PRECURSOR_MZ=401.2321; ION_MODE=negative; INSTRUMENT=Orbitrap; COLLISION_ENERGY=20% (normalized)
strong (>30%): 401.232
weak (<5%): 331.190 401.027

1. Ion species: [M-H]-
2. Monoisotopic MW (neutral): 402.2406
3. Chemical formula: C24H34O5
4. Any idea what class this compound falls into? Steroids and steroid derivatives / Bile acids, alcohols and derivatives
5. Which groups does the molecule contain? carboxylic acid; ketone; steroid-type tetracycle
6. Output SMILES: CC(CCC(=O)O)C1CCC2C3C(=O)CC4CC(=O)CCC4(C)C3CC(=O)C12C
7. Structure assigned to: dehydrocholic acid
